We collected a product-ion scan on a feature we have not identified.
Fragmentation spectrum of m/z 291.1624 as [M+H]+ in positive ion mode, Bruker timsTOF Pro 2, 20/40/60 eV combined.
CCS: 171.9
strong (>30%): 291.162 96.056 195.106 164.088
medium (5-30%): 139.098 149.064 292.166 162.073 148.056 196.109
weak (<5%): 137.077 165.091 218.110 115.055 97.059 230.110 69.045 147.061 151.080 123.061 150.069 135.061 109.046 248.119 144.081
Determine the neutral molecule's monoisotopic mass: 290.1543
Annotated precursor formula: C15H20FN4O+
Which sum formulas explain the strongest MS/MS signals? 164.088 C10H11FN+; 162.073 C10H9FN+; 149.064 C9H8FN+; 148.056 C9H7FN+; 139.098 C6H11N4+; 96.056 C4H6N3+
Ion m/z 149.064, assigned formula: C9H8FN+
Fragment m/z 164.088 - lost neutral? C5H9N3O
Assigned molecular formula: C15H19FN4O
Total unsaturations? 8
Functional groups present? tertiary amine; benzene ring; morpholine; aryl fluoride
Any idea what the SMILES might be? Cc1cc(C2CN(Cc3cnn(C)n3)CCO2)ccc1F
